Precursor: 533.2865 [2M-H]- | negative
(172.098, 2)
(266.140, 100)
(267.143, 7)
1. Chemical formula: C14H21NO4
2. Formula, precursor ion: C28H41N2O8-
3. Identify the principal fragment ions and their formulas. 266.140 C14H20NO4-
4. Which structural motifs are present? carboxylic acid; amide
5. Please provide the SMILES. O=C(C=C1CCC1)NCC(C(=O)O)C1CCOCC1
6. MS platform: Bruker timsTOF Pro 2
7. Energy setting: 20 eV
8. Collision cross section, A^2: 230.2
